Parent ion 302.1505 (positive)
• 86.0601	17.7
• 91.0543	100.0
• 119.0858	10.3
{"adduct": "[M+H]+", "neutral_mass": "301.1426", "candidate_formulas": "C16H19N3O3 (+1.9 ppm), C14H16FN7 (-6.3 ppm), C10H24ClN3O5 (+9.2 ppm); 30 CHNOPSFCl formulas within 10 ppm", "formula": "C16H19N3O3", "diagnostic_ions": "91.0543 = benzyl/tropylium", "rdbe": "9", "smiles": "CCC(C(=O)N1CCOCC1c1ncon1)c1ccccc1", "name": "1-[3-(1,2,4-oxadiazol-3-yl)morpholin-4-yl]-2-phenylbutan-1-one", "instrument": "Bruker timsTOF Pro 2", "collision_energy": "40 eV", "ccs": "166.3"}
